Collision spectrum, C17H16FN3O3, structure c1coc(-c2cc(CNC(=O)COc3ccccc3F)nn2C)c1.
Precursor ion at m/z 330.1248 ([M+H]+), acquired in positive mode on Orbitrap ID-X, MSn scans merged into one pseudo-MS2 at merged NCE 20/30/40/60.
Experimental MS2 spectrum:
# TALL, above 30% of base peak
161.0708
# MEDIUM, 5-30%
330.1250	120.0442	92.0493	90.0463	89.0384	65.0384
# SHORT, below 5%
119.0490	118.0412	108.0442	91.0541	77.0384	64.0306	63.0228	51.0229	43.0291
